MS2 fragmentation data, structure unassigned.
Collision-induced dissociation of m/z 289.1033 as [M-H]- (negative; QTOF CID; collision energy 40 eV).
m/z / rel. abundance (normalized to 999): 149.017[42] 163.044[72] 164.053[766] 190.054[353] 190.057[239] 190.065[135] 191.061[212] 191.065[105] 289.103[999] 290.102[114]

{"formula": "C15H18N2O2S", "smiles": "N#Cc1c(NC(=O)C2CCCO2)sc2c1CCCCC2"}
